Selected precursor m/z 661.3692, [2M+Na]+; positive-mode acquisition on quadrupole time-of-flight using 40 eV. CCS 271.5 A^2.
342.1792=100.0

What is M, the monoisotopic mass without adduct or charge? 319.1896. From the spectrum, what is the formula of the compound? C17H25N3O3. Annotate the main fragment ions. 342.1792 C17H25N3NaO3+.
